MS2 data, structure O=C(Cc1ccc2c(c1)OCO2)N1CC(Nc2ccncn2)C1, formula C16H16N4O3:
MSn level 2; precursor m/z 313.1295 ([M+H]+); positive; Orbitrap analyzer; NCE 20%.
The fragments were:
| m/z | rel. int. |
|---|---|
| 56.0495 | 9 |
| 96.0556 | 13 |
| 108.0556 | 4 |
| 122.0712 | 3 |
| 134.0713 | 100 |
| 135.0441 | 5 |
| 151.0978 | 19 |
| 152.0818 | 3 |
| 180.0657 | 3 |
| 295.1193 | 2 |
| 313.1297 | 74 |
